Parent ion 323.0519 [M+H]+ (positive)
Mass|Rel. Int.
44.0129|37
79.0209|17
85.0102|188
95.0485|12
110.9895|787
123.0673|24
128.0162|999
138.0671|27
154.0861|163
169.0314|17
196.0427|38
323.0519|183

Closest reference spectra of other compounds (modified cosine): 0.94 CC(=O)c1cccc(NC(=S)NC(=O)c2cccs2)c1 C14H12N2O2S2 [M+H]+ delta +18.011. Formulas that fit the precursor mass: C8H13F3N2O6S (-0.1 ppm), C14H14N2O3S2 (+0.1 ppm), C12H8F2N6OS (-0.7 ppm), C10H11FN2O9 (-0.7 ppm), C11H12F6O2S (-5.0 ppm); 51 CHNOPSFCl formulas within 5 ppm. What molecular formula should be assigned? C14H14N2O3S2. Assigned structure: c1ccc(C(=O)NC(=S)Nc2ccc(OC)c(OC)c2)s1. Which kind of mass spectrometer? Orbitrap ID-X. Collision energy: stepped or merged NCE 15/20/60.
